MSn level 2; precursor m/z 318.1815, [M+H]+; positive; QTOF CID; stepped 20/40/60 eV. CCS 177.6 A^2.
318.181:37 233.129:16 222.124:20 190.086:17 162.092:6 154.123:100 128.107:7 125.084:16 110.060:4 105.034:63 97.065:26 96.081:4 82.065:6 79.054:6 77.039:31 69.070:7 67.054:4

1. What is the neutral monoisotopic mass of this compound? 317.1739
2. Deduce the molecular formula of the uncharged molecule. C17H23N3O3
3. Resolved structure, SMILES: CC(c1nnc(-c2ccccc2)o1)N(C)CC1(O)CCOCC1
